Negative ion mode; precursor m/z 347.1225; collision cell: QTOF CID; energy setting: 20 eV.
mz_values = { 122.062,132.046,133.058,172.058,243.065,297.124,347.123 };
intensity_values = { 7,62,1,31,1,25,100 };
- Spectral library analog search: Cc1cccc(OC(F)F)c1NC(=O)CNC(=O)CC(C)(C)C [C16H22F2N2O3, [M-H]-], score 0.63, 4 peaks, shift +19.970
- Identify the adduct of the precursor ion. [M-H]-
- Mass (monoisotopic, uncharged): 348.1285
- Candidate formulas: C12H26ClFN2O4S (+3.4 ppm), C18H18F2N2O3 (+3.5 ppm), C14H22F5O2P (+5.8 ppm), C11H23F3N4OS2 (+9.3 ppm); 84 CHNOPSFCl formulas within 10 ppm
- Anyone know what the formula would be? C18H18F2N2O3
- Can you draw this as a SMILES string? Cc1cccc(OC(F)F)c1NC(=O)C(=O)NCCc1ccccc1
